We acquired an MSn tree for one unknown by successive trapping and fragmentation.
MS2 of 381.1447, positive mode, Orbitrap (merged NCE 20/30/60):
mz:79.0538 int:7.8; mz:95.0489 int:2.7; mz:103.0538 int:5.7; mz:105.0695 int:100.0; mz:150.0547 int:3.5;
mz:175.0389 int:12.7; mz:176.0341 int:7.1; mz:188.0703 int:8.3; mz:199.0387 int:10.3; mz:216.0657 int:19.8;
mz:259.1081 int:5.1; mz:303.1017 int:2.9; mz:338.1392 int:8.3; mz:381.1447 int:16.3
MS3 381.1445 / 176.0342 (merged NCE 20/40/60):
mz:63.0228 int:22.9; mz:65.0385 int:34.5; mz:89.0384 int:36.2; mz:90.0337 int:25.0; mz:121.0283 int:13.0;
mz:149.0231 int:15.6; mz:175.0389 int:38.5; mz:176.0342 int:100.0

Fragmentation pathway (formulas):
C21H21N2O5+, minus C12H15NO2 gives C9H6NO3+
adduct: [M+H]+
formula: C21H20N2O5
smiles: CC1=C(C(=O)OCCc2ccccc2)C(c2ccc3c(c2)OCO3)NC(=O)N1
